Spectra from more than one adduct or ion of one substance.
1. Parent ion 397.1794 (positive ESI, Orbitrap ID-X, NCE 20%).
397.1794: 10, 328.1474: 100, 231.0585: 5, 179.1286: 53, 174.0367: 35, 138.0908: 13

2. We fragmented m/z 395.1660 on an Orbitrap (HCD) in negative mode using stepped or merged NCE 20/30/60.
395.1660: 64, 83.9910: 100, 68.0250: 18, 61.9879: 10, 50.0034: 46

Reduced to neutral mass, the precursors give 396.1721 from 397.1794 as [M+H]+, 396.1733 from 395.1660 as [M-H]-.
Molecular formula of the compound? C20H24N6OS. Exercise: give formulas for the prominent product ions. from the [M-H]- precursor, 83.9910 C3H2NS-; 68.0250 C2H2N3-; 50.0034 C3N-. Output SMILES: O=C(CN1CCC(Cn2ccnn2)CC1)NC(c1ccccc1)c1nccs1.
